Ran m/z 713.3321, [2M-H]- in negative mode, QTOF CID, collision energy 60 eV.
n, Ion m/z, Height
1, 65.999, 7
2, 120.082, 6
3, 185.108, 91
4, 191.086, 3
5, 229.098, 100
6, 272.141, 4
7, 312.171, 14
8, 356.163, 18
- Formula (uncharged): C19H23N3O4
- MS2 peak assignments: 356.163 C19H22N3O4-; 312.171 C18H22N3O2-; 185.108 C12H13N2-
- Connectivity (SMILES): Cc1ccc(C)c(-n2ncc(C(=O)N3CCOC(CC(=O)O)C3)c2C)c1
